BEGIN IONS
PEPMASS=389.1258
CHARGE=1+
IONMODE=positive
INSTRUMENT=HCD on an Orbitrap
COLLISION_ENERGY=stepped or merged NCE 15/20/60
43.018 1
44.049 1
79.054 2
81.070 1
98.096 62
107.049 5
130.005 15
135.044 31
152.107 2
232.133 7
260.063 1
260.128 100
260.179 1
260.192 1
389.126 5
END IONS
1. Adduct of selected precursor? [M+H]+
2. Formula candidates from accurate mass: C12H25ClN4O6S (+0.5 ppm), C20H21ClN2O4 (-1.2 ppm), C14H21F4N2O4P (+2.6 ppm), C17H22ClFN2O5 (-4.1 ppm); 76 CHNOPSFCl formulas within 5 ppm
3. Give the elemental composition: C20H21ClN2O4
4. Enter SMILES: O=C(C1COc2ccccc2O1)N1CCC(COc2ccncc2Cl)CC1
